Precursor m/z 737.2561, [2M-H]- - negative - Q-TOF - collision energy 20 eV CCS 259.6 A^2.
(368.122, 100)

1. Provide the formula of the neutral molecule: C17H18F3N3O3
2. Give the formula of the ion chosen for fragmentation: C34H35F6N6O6-
3. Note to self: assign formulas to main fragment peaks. 368.122 C17H17F3N3O3-
